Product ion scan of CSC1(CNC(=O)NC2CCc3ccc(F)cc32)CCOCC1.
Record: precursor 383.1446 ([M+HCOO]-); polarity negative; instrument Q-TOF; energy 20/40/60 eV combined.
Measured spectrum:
30-100%: [289.135 / 337.138 / 383.143]
5-30%: [112.076 / 148.057 / 176.052]
0-5%: [82.065 / 150.072]
